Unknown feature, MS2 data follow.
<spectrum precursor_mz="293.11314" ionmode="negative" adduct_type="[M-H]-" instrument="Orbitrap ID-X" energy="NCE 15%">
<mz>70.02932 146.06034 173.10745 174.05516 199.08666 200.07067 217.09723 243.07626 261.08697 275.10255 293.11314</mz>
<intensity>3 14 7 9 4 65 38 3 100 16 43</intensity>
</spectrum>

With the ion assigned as [M-H]-, the free molecule has mass 293.11314 + 1.0073 = 294.1204.
Candidates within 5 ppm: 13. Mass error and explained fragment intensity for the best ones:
C8H19N6O4P -0.4 ppm, 55%
C9H19ClN6O3 -1.0 ppm, 87%
C12H20F2N2O2S -3.2 ppm, 47%
C14H18N2O5 -3.9 ppm, 99%
C13H24FO2PS -4.9 ppm, 46%
m/z 173.10745 cannot arise from C9H19ClN6O3, but from C14H18N2O5 it is readily C11H13N2-.
In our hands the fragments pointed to C14H18N2O5: -3.9 ppm, RDBE 7.
Here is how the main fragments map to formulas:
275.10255 C14H15N2O4-, loss of water (H2O)
261.08697 C13H13N2O4-, loss of methanol (CH4O)
217.09723 C12H13N2O2-, loss of C2H4O3
200.07067 C12H10NO2-, loss of C2H7NO3
174.05516 C10H8NO2-, loss of C4H9NO3
173.10745 C11H13N2-, loss of C3H4O5
146.06034 C9H8NO-, loss of C5H9NO4
Predicted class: Organic acids and derivatives > Carboxylic acids and derivatives > Amino acids, peptides, and analogues
Spectrum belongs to aspartame (C14H18N2O5); structure given as COC(=O)C(Cc1ccccc1)NC(=O)C(N)CC(=O)O.
